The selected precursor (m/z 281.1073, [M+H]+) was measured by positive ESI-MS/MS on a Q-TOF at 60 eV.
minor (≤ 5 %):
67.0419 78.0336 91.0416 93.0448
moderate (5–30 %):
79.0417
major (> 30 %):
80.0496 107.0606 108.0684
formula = C12H16N4O2S
rdbe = 7
groups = aniline nitrogen; sulfonamide; pyridine; pyrazole
smiles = Cc1ccncc1NS(=O)(=O)c1cnn(C(C)C)c1
